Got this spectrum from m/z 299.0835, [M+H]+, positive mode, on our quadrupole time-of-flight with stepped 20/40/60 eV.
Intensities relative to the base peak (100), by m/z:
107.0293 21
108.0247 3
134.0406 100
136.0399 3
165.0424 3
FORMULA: C16H11FN2O3
SMILES: N#Cc1cc(COc2cccc3c2NC(=O)CO3)ccc1F
